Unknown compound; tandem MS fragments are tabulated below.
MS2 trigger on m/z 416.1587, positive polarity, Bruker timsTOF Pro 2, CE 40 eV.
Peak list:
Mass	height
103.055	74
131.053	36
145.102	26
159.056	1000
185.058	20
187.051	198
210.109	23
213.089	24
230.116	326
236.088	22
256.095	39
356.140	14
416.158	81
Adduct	[M+H]+
Formula	C22H20F3N3O2
Smiles	O=C(Cc1n[nH]c(=O)c2ccccc12)N1CCCC(c2cccc(C(F)(F)F)c2)C1
